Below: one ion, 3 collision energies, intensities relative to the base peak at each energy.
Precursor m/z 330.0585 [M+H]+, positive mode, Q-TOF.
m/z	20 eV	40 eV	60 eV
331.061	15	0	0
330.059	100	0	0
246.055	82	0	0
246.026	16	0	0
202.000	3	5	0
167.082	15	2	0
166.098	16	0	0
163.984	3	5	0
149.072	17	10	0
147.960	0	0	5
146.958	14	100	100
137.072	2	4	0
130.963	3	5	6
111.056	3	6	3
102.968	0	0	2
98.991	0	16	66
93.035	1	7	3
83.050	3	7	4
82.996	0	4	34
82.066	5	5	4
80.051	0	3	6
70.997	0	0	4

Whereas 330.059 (C12H16N3O4S2+) is the most intense fragment under gentle conditions, 146.958 (C4H3O2S2+) prevails under harsh ones.
FRAGMENTS	246.055 C8H12N3O4S+; 246.026 C9H12NO3S2+; 167.082 C8H11N2O2+; 166.098 C8H12N3O+; 149.072 C8H9N2O+; 146.958 C4H3O2S2+; 82.996 C4H3S+
FORMULA	C12H15N3O4S2
SMILES	Cc1noc(C2CCC(CNS(=O)(=O)c3cccs3)O2)n1
